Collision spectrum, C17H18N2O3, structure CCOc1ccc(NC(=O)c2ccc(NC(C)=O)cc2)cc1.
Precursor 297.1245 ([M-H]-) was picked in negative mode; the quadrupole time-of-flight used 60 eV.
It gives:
ion 78.0349: 36, ion 91.0422: 22, ion 92.0505: 19, ion 106.0302: 38, ion 107.0377: 47, ion 118.0305: 74, ion 133.0536: 100, ion 134.0253: 86.
Collision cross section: 182.0
